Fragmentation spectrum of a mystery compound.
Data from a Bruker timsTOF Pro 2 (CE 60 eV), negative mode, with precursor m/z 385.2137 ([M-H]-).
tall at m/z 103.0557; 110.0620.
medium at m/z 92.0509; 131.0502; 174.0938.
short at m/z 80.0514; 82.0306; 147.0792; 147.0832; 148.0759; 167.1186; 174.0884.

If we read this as [M-H]-, the neutral should be 385.2137 + 1.0073 = 386.2210 Da.
58 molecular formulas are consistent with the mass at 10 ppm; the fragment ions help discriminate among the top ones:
C15H30N8O2S -0.7 ppm, 100%
C22H30N2O4 +1.1 ppm, 100%
C19H31FN2O5 -1.9 ppm, 100%
Rather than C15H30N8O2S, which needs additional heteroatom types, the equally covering C22H30N2O4 is selected (+1.1 ppm, RDBE 9).
Fragment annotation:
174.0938 C11H12NO-, loss of C11H17NO3
148.0759 C9H10NO-, loss of C13H19NO3
147.0832 C10H11O-, loss of C12H18N2O3
131.0502 C9H7O-, loss of C13H22N2O3
110.0620 C6H8NO-, loss of C16H21NO3
103.0557 C8H7-, loss of C14H22N2O4
92.0509 C6H6N-, loss of C16H23NO4
Fragment-to-structure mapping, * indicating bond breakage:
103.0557 *CC(*)c1ccccc1
Annotated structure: 4-[4-(3-methylpiperidine-1-carbonyl)piperidin-1-yl]-4-oxo-2-phenylbutanoic acid (C22H30N2O4), CC1CCCN(C(=O)C2CCN(C(=O)CC(C(=O)O)c3ccccc3)CC2)C1
